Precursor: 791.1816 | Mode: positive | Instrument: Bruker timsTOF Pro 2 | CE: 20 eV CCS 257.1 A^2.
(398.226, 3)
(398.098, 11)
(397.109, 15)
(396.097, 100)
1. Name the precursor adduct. [2M+H]+
2. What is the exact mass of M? 395.0875
3. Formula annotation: C19H17N5OS2
